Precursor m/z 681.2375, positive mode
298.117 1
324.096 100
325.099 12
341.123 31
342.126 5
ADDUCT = [2M+H]+
FORMULA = C15H15F3N4O2
INSTRUMENT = Bruker timsTOF Pro 2
COLLISION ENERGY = 40 eV
CCS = 251.3
